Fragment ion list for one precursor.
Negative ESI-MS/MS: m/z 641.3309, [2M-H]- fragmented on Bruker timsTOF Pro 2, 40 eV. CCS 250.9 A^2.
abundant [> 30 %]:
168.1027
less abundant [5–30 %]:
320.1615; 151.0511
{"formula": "C16H23N3O4", "smiles": "Cc1cc(NC(=O)CCN2C(C(=O)O)CC3CCCCC32)no1"}
